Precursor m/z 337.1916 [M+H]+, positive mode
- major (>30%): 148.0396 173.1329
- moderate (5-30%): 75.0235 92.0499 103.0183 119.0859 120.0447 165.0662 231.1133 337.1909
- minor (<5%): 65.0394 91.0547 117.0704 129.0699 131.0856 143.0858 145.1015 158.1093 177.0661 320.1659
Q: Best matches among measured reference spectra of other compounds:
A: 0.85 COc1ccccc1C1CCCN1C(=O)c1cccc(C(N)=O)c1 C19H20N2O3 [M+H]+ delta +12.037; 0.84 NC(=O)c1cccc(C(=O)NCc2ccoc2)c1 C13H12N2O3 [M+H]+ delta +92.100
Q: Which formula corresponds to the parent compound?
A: C21H24N2O2
Q: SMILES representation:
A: Cc1cccc(C2CCCCN2C(=O)c2cccc(C(N)=O)c2)c1C
Q: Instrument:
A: Bruker timsTOF Pro 2
Q: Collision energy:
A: stepped 20/40/60 eV
Q: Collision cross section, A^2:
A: 180.8
